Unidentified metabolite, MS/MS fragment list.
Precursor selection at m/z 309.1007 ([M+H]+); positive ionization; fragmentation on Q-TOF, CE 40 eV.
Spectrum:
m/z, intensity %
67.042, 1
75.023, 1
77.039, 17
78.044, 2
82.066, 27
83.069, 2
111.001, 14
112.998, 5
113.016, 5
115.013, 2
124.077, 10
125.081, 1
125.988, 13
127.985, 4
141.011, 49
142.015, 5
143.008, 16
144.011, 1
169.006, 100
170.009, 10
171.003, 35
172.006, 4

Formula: C15H17ClN2O3
Name: 4-chloro-N-[2-(3,5-dimethyl-1,2-oxazol-4-yl)ethyl]-3-methoxybenzamide
Smiles: COc1cc(C(=O)NCCc2c(C)noc2C)ccc1Cl
